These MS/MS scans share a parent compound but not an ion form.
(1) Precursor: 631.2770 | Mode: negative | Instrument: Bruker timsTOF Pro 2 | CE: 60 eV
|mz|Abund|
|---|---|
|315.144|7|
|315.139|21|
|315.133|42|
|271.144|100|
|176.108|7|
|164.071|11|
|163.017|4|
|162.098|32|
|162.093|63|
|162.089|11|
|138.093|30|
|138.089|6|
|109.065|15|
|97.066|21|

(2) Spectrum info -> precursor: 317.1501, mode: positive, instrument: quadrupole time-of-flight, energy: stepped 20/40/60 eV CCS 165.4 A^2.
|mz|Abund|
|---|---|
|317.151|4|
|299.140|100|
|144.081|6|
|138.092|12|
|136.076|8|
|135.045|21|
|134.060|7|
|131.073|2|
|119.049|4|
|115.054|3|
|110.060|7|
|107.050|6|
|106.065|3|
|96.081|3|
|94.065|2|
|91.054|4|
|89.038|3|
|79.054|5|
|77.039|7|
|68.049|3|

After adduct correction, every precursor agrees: 316.1421 from 631.2770 as [2M-H]-, 316.1428 from 317.1501 as [M+H]+.
Suggest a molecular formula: C17H20N2O4
Can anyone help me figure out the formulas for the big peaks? from the [2M-H]- precursor, 271.144 C16H19N2O2-; 164.071 C9H10NO2-; 162.093 C10H12NO-; 138.093 C8H12NO-; 109.065 C7H9O-
Best-matching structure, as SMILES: Cc1noc(C)c1CC(C)C(=O)NCc1cccc(C(=O)O)c1
